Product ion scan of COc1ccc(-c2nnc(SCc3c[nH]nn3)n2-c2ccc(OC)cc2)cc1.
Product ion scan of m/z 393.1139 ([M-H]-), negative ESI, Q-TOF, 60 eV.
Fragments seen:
mz 118.026 intens 11 | mz 250.064 intens 73 | mz 252.009 intens 7 | mz 264.079 intens 41 = C15H10N3O2- | mz 265.086 intens 100
Collision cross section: 203.1
